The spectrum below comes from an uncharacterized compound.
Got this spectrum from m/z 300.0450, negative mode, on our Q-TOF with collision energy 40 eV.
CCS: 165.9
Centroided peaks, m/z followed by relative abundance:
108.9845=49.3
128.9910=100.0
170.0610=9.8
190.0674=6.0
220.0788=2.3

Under [M-H]-, neutral M equals 300.0450 + 1.0073 = 301.0523 Da.
We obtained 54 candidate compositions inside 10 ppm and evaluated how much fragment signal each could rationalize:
C9H14F2NO6P -1.3 ppm, 100%
C13H13ClFNO4 +1.9 ppm, 100%
C12H13FNO5P +2.5 ppm, 100%
C15H12NO4P +6.3 ppm, 100%
Fragment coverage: C13H13ClFNO4 equals C15H12NO4P. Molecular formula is C13H13ClFNO4 (+1.9 ppm, RDBE 7).
Sub-formulas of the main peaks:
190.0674 C11H9FNO-, loss of C2H3ClO3
128.9910 C6H3ClF-, loss of C7H9NO4
108.9845 C6H2Cl-, loss of C7H10FNO4
Rough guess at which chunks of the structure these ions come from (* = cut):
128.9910 *c1ccc(Cl)c(F)c1
108.9845 *c1ccc(Cl)c(*)c1
We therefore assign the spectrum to O=C(NC1(C(=O)O)CCOCC1)c1ccc(Cl)c(F)c1, a compound of formula C13H13ClFNO4.
